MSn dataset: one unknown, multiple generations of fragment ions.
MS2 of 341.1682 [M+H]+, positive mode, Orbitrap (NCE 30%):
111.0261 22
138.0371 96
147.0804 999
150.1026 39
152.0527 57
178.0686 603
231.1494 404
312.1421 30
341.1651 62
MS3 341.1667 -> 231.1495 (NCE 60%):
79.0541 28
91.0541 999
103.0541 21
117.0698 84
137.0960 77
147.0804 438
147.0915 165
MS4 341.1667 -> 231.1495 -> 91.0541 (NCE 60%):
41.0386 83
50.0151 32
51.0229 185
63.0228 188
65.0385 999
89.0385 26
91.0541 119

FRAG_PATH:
C20H25N2OS+ -(C6H6S)-> C14H19N2O+ -(C7H12N2O)-> C7H7+
FORMULA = C20H24N2OS
SMILES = CCCc1ccc(C(=O)N2CC(N3CCc4sccc4C3)C2)cc1
